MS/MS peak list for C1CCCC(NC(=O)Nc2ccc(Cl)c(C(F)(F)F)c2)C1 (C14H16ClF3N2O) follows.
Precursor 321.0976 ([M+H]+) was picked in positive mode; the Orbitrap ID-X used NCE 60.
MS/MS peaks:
strong (>30%): 55.0541 [C4H7+] 161.0444 [C7H6F3N+] 196.0132 [C7H6ClF3N+] 201.9863 [C8H3ClF2NO+]
medium (5-30%): 83.0853 [C6H11+] 127.0181 176.0070 [C7H5ClF2N+] 193.9976 [C7H4ClF3N+] 219.0130 [C8H6ClF2N2O+] 237.0232 [C11H7ClFN2O+] 239.0188 [C11H6ClF2N2+]
weak (<5%): 44.0131 [CH2NO+] 143.0056 [C7H5ClF+] 173.0204 [C8H4F3O+] 221.9925 [C8H4ClF3NO+] 303.0851
